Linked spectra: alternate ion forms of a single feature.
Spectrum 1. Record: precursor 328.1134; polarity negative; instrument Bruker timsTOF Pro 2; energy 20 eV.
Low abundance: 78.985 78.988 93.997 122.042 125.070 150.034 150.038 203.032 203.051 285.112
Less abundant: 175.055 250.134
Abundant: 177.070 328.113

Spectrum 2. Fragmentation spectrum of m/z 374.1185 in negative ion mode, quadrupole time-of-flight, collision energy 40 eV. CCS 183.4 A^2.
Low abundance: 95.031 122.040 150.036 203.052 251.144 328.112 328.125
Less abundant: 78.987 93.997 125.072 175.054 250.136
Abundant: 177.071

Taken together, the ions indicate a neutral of 329.1207 from 328.1134 as [M-H]-, 329.1203 from 374.1185 as [M+HCOO]-.
formula	C14H20FN3O3S
fragments	from the [M+HCOO]- precursor, 250.136 C13H17FN3O-; 177.071 C6H13N2O2S-; 175.054 C6H11N2O2S-; 93.997 CH4NO2S-; 78.987 CH3O2S-
name	1-[(4-fluorophenyl)methyl]-3-[(1-methanesulfonylpyrrolidin-3-yl)methyl]urea
smiles	CS(=O)(=O)N1CCC(CNC(=O)NCc2ccc(F)cc2)C1
